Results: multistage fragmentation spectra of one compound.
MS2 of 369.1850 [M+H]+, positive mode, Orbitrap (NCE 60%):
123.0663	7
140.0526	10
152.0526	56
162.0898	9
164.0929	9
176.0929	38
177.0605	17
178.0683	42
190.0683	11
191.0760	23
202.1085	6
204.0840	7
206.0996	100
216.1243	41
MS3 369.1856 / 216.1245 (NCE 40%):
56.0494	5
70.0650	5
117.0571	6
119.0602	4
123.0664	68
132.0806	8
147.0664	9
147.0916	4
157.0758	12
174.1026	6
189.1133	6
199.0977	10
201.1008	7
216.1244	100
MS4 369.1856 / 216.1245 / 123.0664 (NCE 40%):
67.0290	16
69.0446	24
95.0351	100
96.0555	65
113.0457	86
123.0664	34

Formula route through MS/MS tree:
C19H25N6S+, minus C8H11NS gives C11H14N5+
Which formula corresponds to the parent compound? C19H24N6S. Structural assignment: CCc1cc(N2CCCC(c3nc4c(s3)CCCC4)C2)n2ncnc2n1.
